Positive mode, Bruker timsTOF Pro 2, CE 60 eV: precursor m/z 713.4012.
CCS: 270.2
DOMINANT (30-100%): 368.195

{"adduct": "[2M+Na]+", "neutral_mass": "345.2052", "formula": "C19H27N3O3", "fragments": "368.195 C19H27N3NaO3+"}
